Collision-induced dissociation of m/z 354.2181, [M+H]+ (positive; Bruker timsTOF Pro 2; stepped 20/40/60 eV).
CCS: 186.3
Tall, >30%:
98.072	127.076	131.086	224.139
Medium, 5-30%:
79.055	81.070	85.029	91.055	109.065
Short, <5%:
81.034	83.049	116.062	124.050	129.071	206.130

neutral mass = 353.2103
precursor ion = C21H28N3O2+
fragments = 224.139 C11H18N3O2+; 131.086 C10H11+; 127.076 C7H11O2+; 98.072 C4H8N3+; 85.029 C4H5O2+
diagnostic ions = 91.055 = benzyl/tropylium
formula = C21H27N3O2
rdbe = 10
groups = amide, benzene ring, pyrazole
smiles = C1(CCC(=O)Nc2c(C)cnn2C2CCCc3ccccc32)CCCO1
name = N-[4-methyl-1-(1,2,3,4-tetrahydronaphthalen-1-yl)-1H-pyrazol-5-yl]-3-(oxolan-2-yl)propanamide
